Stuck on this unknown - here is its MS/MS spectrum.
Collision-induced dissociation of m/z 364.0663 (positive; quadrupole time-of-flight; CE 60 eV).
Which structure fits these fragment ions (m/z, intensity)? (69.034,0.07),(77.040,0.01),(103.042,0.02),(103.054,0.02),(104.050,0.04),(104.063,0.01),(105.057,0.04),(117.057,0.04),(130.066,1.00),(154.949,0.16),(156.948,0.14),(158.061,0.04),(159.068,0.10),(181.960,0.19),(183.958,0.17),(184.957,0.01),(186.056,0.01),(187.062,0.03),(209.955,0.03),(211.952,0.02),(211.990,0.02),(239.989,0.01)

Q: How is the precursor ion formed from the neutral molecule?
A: [M+H]+
Q: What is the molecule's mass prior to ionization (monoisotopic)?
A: 363.0582
Q: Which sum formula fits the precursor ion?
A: C16H19BrN3O2+
Q: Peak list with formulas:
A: 181.960 C7H5BrN+; 159.068 C10H9NO+; 158.061 C10H8NO+; 154.949 C6H4Br+; 130.066 C9H8N+; 117.057 C8H7N+; 105.057 C7H7N+; 69.034 C4H5O+
Q: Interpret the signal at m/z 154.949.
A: C6H4Br+
Q: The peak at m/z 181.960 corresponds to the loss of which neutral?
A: C9H14N2O2
Q: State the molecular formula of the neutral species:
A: C16H18BrN3O2
Q: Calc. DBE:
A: 9
Q: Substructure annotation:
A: lactam, benzene ring, aryl bromide
Q: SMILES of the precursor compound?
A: CC(C)(C)c1noc(C2CCN(c3ccccc3Br)C2=O)n1
Q: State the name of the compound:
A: 1-(2-bromophenyl)-3-(3-tert-butyl-1,2,4-oxadiazol-5-yl)pyrrolidin-2-one
